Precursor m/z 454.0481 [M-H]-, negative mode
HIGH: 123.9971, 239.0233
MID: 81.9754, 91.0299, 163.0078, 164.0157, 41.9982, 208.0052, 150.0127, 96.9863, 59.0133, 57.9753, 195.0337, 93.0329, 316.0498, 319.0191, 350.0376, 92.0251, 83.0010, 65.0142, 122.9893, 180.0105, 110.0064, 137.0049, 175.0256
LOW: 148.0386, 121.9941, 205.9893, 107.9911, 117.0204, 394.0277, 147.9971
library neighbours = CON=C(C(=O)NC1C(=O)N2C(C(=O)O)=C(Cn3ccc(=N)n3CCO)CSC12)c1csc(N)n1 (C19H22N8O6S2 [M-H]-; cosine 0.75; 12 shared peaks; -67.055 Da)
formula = C16H17N5O7S2
fragments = 163.0078 C6H3N4S-; 123.9971 C4H2N3S-; 81.9754 C3NS-
diagnostic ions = 59.0133 = acetate or sugar cross-ring ion; 41.9982 = cyanate
np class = Amino acids and Peptides / β-lactams
groups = carboxylic acid; ester; amide; lactam; thioether; thiazole
name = cefotaxime
smiles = CON=C(C(=O)NC1C(=O)N2C(C(=O)O)=C(COC(C)=O)CSC12)c1csc(N)n1
reported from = Melodinus khasianus, Melodinus cochinchinensis
instrument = Orbitrap ID-X, MSn scans merged into one pseudo-MS2
collision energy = NCE 15/20/40/60 merged
